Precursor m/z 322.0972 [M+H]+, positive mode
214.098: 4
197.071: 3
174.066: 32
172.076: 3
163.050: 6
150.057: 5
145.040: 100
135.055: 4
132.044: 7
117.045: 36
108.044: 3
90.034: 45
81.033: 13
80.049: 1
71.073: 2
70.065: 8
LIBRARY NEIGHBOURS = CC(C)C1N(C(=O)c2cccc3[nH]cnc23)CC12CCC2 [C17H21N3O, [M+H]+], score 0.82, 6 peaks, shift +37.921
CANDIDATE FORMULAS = C8H18F2N3O6P (-0.6 ppm), C13H15N5O3S (+1.1 ppm), C8H22Cl2N5O2P (+3.4 ppm), C9H19F3N3O2PS (+3.6 ppm), C8H16ClN9OS (+3.8 ppm); 34 CHNOPSFCl formulas within 5 ppm
FORMULA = C13H15N5O3S
SMILES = c1nnnn1-c1ccccc1C(=O)N1CCC(S(C)(=O)=O)C1
NAME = 1-[2-(3-methanesulfonylpyrrolidine-1-carbonyl)phenyl]-1H-1,2,3,4-tetrazole
INSTRUMENT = Orbitrap ID-X
COLLISION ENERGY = NCE 60
